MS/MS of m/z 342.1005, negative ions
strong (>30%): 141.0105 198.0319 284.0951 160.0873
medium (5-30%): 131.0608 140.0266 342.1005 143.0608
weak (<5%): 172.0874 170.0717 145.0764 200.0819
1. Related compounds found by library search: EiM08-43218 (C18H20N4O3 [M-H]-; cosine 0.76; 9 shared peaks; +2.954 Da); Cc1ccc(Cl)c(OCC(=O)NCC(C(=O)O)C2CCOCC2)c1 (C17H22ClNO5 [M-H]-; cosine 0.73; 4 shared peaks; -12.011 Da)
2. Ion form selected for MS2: [M-H]-
3. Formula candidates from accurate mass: C12H19F2NO8 (-0.3 ppm), C16H22FNO2S2 (+0.5 ppm), C18H18ClN3O2 (-2.9 ppm), C11H23ClN3O5P (+4.1 ppm), C11H17N7O4S (+4.4 ppm); 35 CHNOPSFCl formulas within 5 ppm
4. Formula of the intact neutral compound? C18H18ClN3O2
5. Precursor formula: C18H17ClN3O2-
6. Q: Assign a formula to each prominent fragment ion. 284.0951 C16H15ClN3-; 198.0319 C9H9ClNO2-; 141.0105 C7H6ClO-
7. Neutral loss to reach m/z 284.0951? C2H2O2
8. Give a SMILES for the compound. Cc1cc(Cl)ccc1OCC(=O)NCCc1nc2ccccc2[nH]1
9. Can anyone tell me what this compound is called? N-[2-(1H-benzimidazol-2-yl)ethyl]-2-(4-chloro-2-methylphenoxy)acetamide
10. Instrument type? Orbitrap ID-X
11. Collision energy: NCE 30
